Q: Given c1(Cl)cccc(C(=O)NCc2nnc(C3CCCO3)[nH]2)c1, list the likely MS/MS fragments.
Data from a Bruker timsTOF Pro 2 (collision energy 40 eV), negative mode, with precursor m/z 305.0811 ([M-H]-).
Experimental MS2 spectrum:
STRONG (> 30 %): 154.006 [C7H5ClNO-]. MEDIUM (5–30 %): 138.065 138.069.
